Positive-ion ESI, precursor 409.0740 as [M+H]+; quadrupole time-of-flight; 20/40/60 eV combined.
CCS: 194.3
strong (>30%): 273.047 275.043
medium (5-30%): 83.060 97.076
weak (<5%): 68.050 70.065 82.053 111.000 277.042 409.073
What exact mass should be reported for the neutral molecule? 408.0659
Deduce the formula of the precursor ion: C17H18ClN4O4S+
Give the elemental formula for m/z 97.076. C5H9N2+
Formula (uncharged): C17H17ClN4O4S
How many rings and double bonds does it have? 11
Moieties: tertiary amine, sulfonamide, benzene ring, piperazine, furan, aryl chloride
Report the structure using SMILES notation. O=S(=O)(c1ccccc1Cl)N1CCN(Cc2nc(-c3ccco3)no2)CC1
